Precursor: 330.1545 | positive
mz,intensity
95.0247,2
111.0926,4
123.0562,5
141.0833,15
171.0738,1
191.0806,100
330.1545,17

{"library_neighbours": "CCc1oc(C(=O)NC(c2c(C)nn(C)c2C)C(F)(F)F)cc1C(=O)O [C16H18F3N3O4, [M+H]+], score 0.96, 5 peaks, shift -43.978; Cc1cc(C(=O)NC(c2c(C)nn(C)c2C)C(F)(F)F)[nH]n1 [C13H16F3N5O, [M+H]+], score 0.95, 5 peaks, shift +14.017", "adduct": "[M+H]+", "candidate_formulas": "C14H18F3N5O (+2.7 ppm), C14H26F3NS2 (+4.1 ppm), C13H28FNO3S2 (-6.8 ppm), C13H26ClF2N3S (-9.7 ppm); 39 CHNOPSFCl formulas within 10 ppm", "formula": "C14H18F3N5O", "fragments": "191.0806 C8H10F3N2+, 123.0562 C6H7N2O+, 111.0926 C6H11N2+", "smiles": "c1(C)c(C(NC(=O)c2ccn(CC)n2)C(F)(F)F)c(C)nn1C", "instrument": "Bruker timsTOF Pro 2", "collision_energy": "20/40/60 eV combined", "ccs": "175.4"}
